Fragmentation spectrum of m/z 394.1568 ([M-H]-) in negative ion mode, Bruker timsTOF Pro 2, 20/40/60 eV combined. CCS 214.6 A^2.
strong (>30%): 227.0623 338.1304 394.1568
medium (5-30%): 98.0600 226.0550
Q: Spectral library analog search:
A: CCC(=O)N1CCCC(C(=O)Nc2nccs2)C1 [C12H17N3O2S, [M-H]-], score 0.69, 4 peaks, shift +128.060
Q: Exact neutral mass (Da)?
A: 395.1645
Q: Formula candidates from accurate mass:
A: C22H22FN3O3 (-1.1 ppm), C17H22F5N3O2 (+2.2 ppm), C13H27ClN7O3P (+9.9 ppm); 102 CHNOPSFCl formulas within 10 ppm
Q: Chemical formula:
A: C22H22FN3O3
Q: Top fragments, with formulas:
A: 227.0623 C13H8FN2O-, 226.0550 C13H7FN2O-, 98.0600 C5H8NO-
Q: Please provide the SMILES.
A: CCC(=O)N1CCCC(C(=O)Nc2ccc3nc(-c4ccc(F)cc4)oc3c2)C1
